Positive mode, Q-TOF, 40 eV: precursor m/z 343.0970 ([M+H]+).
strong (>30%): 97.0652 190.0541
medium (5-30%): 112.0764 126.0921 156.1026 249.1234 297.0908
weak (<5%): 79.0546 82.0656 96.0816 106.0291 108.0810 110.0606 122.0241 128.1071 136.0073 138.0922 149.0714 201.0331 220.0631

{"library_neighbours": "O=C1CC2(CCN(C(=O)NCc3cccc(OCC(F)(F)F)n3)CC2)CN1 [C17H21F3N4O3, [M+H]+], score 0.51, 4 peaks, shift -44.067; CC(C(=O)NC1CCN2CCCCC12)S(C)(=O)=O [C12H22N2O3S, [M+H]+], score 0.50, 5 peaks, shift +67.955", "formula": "C14H18N2O6S", "fragments": "190.0541 C7H12NO3S+, 156.1026 C8H14NO2+, 97.0652 C6H9O+", "smiles": "O=C(O)c1ccc(S(=O)(=O)N2CCOC3(CCOCC3)C2)cn1"}
